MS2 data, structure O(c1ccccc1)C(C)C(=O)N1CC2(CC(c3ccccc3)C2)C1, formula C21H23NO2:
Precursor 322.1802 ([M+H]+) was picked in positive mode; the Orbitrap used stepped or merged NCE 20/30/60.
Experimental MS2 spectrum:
tall [> 30 %]: m/z 91.054 [C7H7+] 121.065 [C8H9O+] 129.070 [C10H9+] 157.101 [C12H13+] 200.143 [C14H18N+] 229.146 [C15H19NO+] 322.179 [C21H24NO2+]
